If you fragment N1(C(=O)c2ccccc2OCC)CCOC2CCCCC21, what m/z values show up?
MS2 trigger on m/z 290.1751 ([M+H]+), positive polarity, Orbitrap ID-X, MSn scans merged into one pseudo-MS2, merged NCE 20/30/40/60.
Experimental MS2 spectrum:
big peaks, over 30%: 65.0385 [C5H5+] / 95.0490 [C6H7O+] / 121.0282 [C7H5O2+] / 121.0646 [C8H9O+] / 149.0594 [C9H9O2+]
mid-size peaks, 5 to 30%: 51.0229 [C4H3+] / 77.0385 [C6H5+] / 91.0540 [C7H7+] / 93.0333 [C6H5O+] / 93.0697 [C7H9+] / 103.0541 [C8H7+] / 111.0439 [C6H7O2+] / 131.0490 [C9H7O+] / 290.1752 [C17H24NO3+]
small peaks, up to 5%: 55.0178 [C3H3O+]
